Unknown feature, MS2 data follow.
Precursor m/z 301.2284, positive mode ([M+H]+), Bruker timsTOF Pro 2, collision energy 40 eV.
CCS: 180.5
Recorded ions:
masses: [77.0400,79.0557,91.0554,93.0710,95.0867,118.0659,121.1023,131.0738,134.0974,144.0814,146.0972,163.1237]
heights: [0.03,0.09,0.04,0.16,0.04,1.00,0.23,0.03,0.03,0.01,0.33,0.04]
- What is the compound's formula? C19H28N2O
- Which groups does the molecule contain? amide; aniline nitrogen; benzene ring
- Best-matching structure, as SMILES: N(CCC1CNc2ccccc21)C(=O)CCC1CCCCC1
